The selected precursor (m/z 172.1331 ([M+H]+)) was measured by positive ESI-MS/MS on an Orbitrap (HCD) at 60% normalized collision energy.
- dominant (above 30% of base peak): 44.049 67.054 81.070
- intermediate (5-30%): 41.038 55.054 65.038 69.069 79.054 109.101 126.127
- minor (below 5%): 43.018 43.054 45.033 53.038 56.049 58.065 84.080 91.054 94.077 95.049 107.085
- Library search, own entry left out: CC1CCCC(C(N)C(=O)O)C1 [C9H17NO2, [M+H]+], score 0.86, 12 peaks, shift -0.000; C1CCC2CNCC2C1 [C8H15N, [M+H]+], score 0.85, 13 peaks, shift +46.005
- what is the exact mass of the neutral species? 171.1259
- What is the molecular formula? C9H17NO2
- Translate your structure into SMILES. C1CCCC(C(C)(N)C(=O)O)C1
